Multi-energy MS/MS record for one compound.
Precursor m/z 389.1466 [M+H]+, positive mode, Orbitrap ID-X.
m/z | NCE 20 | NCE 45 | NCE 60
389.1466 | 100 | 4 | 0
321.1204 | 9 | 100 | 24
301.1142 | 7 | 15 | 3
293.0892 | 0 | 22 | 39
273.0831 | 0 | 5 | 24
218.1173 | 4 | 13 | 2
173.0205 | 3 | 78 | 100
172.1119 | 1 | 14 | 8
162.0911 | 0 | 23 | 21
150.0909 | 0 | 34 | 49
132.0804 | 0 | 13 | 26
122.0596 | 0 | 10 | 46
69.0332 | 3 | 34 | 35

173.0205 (C8H4F3O+) becomes the base peak at high energy, while 389.1466 (C21H20F3N2O2+) holds that role at low energy.
Identify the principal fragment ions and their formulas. 321.1204 C17H16F3N2O+; 301.1142 C17H15F2N2O+; 293.0892 C15H12F3N2O+; 273.0831 C15H11F2N2O+; 173.0205 C8H4F3O+; 172.1119 C12H14N+; 162.0911 C10H12NO+; 132.0804 C9H10N+. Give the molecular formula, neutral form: C21H19F3N2O2. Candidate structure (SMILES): O=C(Nc1ccc2c(c1)N(C(=O)C1CC1)CCC2)c1ccc(C(F)(F)F)cc1.
